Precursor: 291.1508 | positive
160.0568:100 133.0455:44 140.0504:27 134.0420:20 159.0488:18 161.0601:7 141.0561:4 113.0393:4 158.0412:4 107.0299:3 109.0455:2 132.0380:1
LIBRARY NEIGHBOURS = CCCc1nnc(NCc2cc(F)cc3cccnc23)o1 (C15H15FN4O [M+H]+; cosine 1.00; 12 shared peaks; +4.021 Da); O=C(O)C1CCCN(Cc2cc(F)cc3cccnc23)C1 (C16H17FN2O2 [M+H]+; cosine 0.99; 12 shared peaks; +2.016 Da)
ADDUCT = [M+H]+
CANDIDATE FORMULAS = C18H23ClO (-0.8 ppm), C16H19FN2O2 (+1.6 ppm), C19H18N2O (+5.6 ppm); 18 CHNOPSFCl formulas within 10 ppm
FORMULA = C16H19FN2O2
RDBE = 8
SMILES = COC1CC(CO)N(Cc2cc(F)cc3cccnc23)C1
NAME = [(2S,4R)-1-[(6-fluoroquinolin-8-yl)methyl]-4-methoxypyrrolidin-2-yl]methanol
INSTRUMENT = Bruker timsTOF Pro 2
COLLISION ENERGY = 60 eV
CCS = 161.9
